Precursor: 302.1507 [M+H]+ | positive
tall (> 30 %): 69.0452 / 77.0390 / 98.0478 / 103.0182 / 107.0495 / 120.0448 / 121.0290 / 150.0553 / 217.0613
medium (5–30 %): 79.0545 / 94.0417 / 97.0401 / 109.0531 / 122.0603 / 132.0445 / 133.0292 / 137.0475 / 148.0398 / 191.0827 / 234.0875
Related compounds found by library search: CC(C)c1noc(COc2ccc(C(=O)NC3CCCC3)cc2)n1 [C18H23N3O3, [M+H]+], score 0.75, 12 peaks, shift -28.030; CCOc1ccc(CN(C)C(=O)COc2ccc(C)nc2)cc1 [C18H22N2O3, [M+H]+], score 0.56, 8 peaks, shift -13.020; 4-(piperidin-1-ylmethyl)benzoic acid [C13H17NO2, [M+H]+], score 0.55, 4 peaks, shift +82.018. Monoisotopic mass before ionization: 301.1426. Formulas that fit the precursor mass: C11H22F3N3OS (-0.5 ppm), C16H19N3O3 (+2.6 ppm), C13H23ClF3NO (+4.6 ppm); 30 CHNOPSFCl formulas within 10 ppm. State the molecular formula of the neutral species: C16H19N3O3. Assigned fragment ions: 217.0613 C11H9N2O3+; 107.0495 C7H7O+; 98.0478 C4H6N2O+. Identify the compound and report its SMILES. O(Cc1nc(C)no1)c1ccc(C(=O)NC2CCCC2)cc1. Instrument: Bruker timsTOF Pro 2. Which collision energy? 40 eV. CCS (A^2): 180.0.
